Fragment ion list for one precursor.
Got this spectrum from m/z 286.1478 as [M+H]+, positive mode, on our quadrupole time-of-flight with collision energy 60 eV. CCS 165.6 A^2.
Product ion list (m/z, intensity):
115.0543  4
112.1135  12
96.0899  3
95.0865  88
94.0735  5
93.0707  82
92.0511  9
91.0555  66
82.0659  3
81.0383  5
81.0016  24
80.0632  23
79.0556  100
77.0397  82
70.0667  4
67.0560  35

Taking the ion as [M+H]+, the neutral mass is 286.1478 - 1.0073 = 285.1405 Da.
Accurate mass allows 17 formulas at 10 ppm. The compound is C14H23NO3S (+2.3 ppm, 4 rings plus double bonds).
Proposed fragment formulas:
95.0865 C7H11+, loss of C7H13NO3S
93.0707 C7H9+, loss of C7H15NO3S
91.0555 C7H7+, loss of C7H17NO3S
81.0016 CH5O2S+, loss of C13H19NO
79.0556 C6H7+, loss of C8H17NO3S
77.0397 C6H5+, loss of C8H19NO3S
67.0560 C5H7+, loss of C9H17NO3S
Spectrum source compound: CS(=O)(=O)CC1(CC(=O)NC(C2CC2)C2CC2)CC1, C14H23NO3S.
